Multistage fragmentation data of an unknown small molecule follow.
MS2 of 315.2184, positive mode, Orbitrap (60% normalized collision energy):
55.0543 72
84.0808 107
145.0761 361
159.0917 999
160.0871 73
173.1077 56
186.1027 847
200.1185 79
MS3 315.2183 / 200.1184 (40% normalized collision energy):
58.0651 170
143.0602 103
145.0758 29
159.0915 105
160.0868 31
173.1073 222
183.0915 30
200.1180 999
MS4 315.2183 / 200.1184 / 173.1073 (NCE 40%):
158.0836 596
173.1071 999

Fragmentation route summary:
C18H27N4O+, minus C6H13NO gives C12H14N3+, minus CHN gives C11H13N2+
Identify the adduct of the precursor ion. [M+H]+. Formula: C18H26N4O. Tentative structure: Cc1ccc2ncnc(N3CCN(CC(C)(C)O)CC3C)c2c1.
